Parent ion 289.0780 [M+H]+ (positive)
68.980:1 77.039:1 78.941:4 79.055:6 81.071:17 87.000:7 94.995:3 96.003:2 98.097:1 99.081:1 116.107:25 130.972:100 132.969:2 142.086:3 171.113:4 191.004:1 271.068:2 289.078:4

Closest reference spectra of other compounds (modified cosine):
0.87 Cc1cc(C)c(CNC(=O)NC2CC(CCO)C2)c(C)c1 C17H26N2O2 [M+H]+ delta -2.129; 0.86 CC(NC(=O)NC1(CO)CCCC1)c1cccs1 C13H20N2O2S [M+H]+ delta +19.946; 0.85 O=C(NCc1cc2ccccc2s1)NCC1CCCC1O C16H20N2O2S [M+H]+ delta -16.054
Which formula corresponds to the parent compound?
C12H17ClN2O2S
Elemental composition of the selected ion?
C12H18ClN2O2S+
Assign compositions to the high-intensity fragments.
171.113 C8H15N2O2+, 130.972 C5H4ClS+, 116.107 C6H14NO+, 94.995 C5H3S+, 81.071 C6H9+, 79.055 C6H7+
Inferred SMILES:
O=C(NCc1ccc(Cl)s1)NC1CCC(CO)C1
Name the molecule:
1-[(5-chlorothiophen-2-yl)methyl]-3-[(1S,3R)-3-(hydroxymethyl)cyclopentyl]urea
Instrument:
Bruker timsTOF Pro 2
Which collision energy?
20/40/60 eV combined
CCS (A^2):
166.7
